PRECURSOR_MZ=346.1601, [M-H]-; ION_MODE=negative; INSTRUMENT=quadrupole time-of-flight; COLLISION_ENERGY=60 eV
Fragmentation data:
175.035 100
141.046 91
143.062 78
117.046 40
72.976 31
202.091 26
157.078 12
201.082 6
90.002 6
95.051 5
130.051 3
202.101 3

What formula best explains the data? C18H25N3O2S
Connectivity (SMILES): CC(SCC(=O)NCC1(O)CCCCC1)c1nc2ccccc2[nH]1
